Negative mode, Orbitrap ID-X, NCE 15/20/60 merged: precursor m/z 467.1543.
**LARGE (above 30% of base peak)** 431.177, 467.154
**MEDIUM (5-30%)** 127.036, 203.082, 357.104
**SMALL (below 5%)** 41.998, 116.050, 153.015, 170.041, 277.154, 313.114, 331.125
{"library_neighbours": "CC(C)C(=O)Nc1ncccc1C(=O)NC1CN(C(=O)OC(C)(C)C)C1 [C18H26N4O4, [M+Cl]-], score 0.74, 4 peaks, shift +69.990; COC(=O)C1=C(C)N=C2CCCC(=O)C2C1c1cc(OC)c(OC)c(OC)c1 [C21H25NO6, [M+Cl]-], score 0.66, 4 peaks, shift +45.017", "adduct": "[M+Cl]-", "formula": "C23H26F2N2O4", "precursor_ion": "C23H26ClF2N2O4-", "diagnostic_ions": "41.998 = cyanate", "groups": "ester; amide; benzene ring; aryl fluoride", "smiles": "CC(NC(=O)Cc1cc(F)cc(F)c1)C(=O)NC(C(=O)OC(C)(C)C)c1ccccc1", "name": "dapt"}
